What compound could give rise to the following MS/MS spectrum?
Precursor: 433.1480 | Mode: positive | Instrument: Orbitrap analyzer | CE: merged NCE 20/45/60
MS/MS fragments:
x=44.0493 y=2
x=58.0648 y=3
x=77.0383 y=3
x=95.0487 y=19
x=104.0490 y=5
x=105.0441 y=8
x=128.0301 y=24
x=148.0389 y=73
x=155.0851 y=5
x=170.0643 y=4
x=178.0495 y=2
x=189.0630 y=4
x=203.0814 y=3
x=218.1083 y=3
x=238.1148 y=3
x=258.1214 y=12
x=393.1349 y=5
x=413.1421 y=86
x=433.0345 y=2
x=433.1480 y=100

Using [M+H]+, the arithmetic 433.1480 - 1.0073 gives 432.1407 Da for M.
Elemental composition C21H19F3N4O3 (-0.5 ppm, RDBE 13), picked from 111 formulas within 5 ppm.
Fragment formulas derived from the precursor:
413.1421 C21H19F2N4O3+, loss of hydrogen fluoride (FH)
258.1214 C12H15F3N3+, loss of C9H5NO3
148.0389 C8H6NO2+, loss of C13H14F3N3O
128.0301 C6H4F2N+, loss of C15H16FN3O3
105.0441 C6H5N2+, loss of C15H15F3N2O3
104.0490 C7H6N+, loss of C14H14F3N3O3
95.0487 C6H7O+, loss of C15H13F3N4O2
Parts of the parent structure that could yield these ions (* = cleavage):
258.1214 *N1CC2CN(c3ccc(C(F)(F)F)cn3)CC2C1
148.0389 *Cn1c(=O)oc2ccccc21
Answer: C21H19F3N4O3, O=C(Cn1c(=O)oc2ccccc21)N1CC2CN(c3ccc(C(F)(F)F)cn3)CC2C1
